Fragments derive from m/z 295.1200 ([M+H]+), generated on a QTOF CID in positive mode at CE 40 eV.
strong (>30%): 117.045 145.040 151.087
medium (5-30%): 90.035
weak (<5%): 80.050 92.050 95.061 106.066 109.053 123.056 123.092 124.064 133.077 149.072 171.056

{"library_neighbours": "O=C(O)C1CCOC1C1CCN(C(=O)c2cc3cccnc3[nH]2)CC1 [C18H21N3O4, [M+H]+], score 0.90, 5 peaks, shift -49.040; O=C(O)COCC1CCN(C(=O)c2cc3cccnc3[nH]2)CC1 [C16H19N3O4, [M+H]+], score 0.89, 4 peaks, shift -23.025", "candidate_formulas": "C14H19N2O3P (-2.1 ppm), C16H14N4O2 (+3.6 ppm), C12H19FO7 (+4.2 ppm), C14H24Cl2O2 (-8.9 ppm); 33 CHNOPSFCl formulas within 10 ppm", "formula": "C16H14N4O2", "smiles": "Cc1ccc2c(n1)OCCN2C(=O)c1cccc2cn[nH]c12", "name": "7-{6-methyl-1H,2H,3H-pyrido[2,3-b][1,4]oxazine-1-carbonyl}-1H-indazole"}
